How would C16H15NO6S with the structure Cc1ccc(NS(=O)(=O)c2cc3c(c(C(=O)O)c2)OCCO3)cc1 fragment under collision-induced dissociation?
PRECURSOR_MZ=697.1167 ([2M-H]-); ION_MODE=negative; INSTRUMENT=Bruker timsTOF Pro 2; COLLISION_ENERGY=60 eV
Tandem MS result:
m/z	RelativeIntensity	label
106.0668	1.00	C7H8N-
170.0290	1.00	C7H8NO2S-
170.0591	0.03
198.0015	0.14
199.0066	0.11	C8H7O4S-
240.1040	0.04
304.0642	0.21	C15H14NO4S-
